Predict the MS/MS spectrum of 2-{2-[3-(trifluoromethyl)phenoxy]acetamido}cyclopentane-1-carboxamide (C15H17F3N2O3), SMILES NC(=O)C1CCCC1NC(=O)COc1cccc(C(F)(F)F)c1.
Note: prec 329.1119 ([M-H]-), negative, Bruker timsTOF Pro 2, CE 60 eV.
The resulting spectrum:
121.0093 <20>
141.0154 <12>
160.0387 <3>
161.0218 <100>
CCS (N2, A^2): 183.1
